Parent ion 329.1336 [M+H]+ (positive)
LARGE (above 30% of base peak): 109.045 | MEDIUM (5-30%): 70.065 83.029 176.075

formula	C15H21FN2O3S
precursor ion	C15H22FN2O3S+
smiles	CCCS(=O)(=O)N1CCCC1C(=O)NCc1ccc(F)cc1
instrument	Bruker timsTOF Pro 2
collision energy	40 eV
ccs	176.4
